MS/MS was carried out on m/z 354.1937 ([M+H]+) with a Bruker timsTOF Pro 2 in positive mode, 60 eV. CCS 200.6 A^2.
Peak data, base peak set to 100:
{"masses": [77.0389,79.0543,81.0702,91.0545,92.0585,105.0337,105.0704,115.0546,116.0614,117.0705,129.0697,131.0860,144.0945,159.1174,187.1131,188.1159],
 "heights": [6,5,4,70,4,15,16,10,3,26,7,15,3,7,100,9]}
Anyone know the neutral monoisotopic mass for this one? 353.1852. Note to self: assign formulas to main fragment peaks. 187.1131 C13H15O+; 117.0705 C9H9+; 91.0545 C7H7+. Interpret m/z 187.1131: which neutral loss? C6H9N5O. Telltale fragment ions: 105.0337 = benzoyl, 91.0545 = benzyl/tropylium, 77.0389 = phenyl. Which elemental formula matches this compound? C19H23N5O2. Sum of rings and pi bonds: 11. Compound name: 1-[1-(4-cyclohexylbenzoyl)azetidin-3-yl]-1H-1,2,3-triazole-4-carboxamide. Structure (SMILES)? NC(=O)c1cn(C2CN(C(=O)c3ccc(C4CCCCC4)cc3)C2)nn1.
